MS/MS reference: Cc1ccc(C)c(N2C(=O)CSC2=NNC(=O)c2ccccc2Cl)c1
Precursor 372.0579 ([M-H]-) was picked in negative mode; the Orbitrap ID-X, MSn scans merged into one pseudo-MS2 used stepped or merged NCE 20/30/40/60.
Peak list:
strong (>30%): 57.9753 [CNS-] 145.0764 [C9H9N2-] 210.9722 [C8H4ClN2OS-] 298.0734 [C16H13ClN3O-]
medium (5-30%): 41.9979 [CNO-] 151.0060 [C7H4ClN2-] 179.0005 [C8H4ClN2O-]
